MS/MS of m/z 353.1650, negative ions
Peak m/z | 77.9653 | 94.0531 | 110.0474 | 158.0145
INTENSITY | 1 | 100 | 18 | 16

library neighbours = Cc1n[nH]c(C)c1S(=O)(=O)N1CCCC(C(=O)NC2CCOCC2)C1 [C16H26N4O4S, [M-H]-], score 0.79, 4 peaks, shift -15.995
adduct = [M-H]-
neutral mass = 354.1726
formula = C16H26N4O3S
precursor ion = C16H25N4O3S-
groups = amide, sulfonamide, piperidine, pyrazole
smiles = CCC1CCN1C(=O)C1CCCN(S(=O)(=O)c2c(C)n[nH]c2C)C1
instrument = Bruker timsTOF Pro 2
collision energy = 60 eV
ccs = 200.7
